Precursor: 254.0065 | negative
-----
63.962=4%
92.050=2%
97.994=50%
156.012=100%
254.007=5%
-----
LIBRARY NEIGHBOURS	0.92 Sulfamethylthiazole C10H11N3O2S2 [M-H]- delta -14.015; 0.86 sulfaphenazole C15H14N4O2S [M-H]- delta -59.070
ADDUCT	[M-H]-
FORMULA	C9H9N3O2S2
PRECURSOR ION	C9H8N3O2S2-
FRAGMENTS	156.012 C6H6NO2S-, 97.994 C3H2N2S-, 63.962 O2S-
GROUPS	aniline nitrogen; sulfonamide; benzene ring; thiazole
SMILES	Nc1ccc(S(=O)(=O)Nc2nccs2)cc1
NAME	sulfathiazole
INSTRUMENT	Orbitrap ID-X
COLLISION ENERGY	30% (normalized)
